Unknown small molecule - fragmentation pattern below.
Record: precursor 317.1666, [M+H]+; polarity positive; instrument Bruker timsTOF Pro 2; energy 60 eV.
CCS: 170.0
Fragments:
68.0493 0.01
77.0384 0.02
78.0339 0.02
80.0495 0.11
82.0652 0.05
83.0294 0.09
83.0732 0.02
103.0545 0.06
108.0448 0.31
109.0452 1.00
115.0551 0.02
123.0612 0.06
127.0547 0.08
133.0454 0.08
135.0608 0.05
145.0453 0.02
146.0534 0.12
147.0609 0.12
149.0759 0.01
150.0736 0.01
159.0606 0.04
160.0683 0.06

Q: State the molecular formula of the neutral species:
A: C18H21FN2O2
Q: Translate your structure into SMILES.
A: Cc1cc[nH]c1C(=O)N1CCC(CO)(Cc2ccc(F)cc2)C1
